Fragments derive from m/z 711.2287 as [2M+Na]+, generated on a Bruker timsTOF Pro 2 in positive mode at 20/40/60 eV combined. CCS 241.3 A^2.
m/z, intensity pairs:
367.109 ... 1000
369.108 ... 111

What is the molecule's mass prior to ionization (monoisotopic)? 344.1195. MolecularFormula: C18H20N2O3S. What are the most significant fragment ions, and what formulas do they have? 367.109 C18H20N2NaO3S+.
